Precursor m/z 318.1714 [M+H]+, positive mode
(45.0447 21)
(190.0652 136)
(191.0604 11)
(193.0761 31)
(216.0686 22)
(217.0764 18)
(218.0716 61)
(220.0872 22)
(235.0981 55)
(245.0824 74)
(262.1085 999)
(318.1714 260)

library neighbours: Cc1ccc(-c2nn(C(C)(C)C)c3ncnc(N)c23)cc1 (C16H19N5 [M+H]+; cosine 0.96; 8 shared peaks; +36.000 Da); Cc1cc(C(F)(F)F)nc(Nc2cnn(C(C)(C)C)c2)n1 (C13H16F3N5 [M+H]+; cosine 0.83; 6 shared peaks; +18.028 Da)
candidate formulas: C19H19N5 (+0.2 ppm), C8H24FN7O3S (-1.3 ppm), C11H23N7O2S (+2.3 ppm); 13 CHNOPSFCl formulas within 5 ppm
formula: C19H19N5
precursor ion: C19H20N5+
fragments: 262.1085 C15H12N5+; 245.0824 C15H9N4+
groups: benzene ring; pyrazole; pyrimidine
smiles: CC(C)(C)n1nc(-c2cccc3ccccc23)c2c(N)ncnc21
instrument: Orbitrap ID-X
collision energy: stepped or merged NCE 20/30/60
